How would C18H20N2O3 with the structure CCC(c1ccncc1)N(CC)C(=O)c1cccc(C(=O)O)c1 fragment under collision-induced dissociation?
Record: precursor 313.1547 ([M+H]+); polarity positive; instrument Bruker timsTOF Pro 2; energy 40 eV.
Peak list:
large	106.066 [C7H8N+],135.092 [C8H11N2+],149.024 [C8H5O3+]
medium	80.050 [C5H6N+],108.081 [C7H10N+],120.080 [C8H10N+],148.040 [C8H6NO2+],176.071 [C10H10NO2+]
